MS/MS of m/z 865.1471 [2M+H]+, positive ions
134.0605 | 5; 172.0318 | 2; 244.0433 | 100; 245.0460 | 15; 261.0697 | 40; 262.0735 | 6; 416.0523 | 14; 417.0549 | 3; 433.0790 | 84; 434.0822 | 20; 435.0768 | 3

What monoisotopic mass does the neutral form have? 432.0711. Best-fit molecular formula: C21H18ClFN2O3S. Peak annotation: 134.0605 C8H8NO+. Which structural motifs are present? amide; alcohol; benzene ring; thiophene; aryl fluoride; aryl chloride. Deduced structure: O=C(NC(CO)c1ccc(Cl)c(F)c1)c1ccc(CNC(=O)c2cccs2)cc1. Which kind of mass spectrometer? Bruker timsTOF Pro 2. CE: 20/40/60 eV combined. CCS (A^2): 278.7.
